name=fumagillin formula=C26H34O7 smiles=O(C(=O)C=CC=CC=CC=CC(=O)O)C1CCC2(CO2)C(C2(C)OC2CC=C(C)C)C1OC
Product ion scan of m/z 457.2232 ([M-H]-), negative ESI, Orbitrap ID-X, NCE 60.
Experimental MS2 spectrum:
102.047	15	C8H6-
103.055	60	C8H7-
111.045	6	C6H7O2-
121.065	7	C8H9O-
130.042	100	C9H6O-
131.049	76	C9H7O-
